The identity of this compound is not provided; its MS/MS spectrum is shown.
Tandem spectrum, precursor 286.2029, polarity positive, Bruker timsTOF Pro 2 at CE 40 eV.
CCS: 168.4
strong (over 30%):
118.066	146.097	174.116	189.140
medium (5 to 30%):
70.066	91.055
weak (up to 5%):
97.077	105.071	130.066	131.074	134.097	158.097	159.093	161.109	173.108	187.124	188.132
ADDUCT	[M+H]+
FORMULA	C16H23N5
NAME	1-[(4,5-dimethyl-4H-1,2,4-triazol-3-yl)methyl]-4-(3-methylphenyl)piperazine
SMILES	Cc1cccc(N2CCN(Cc3nnc(C)n3C)CC2)c1
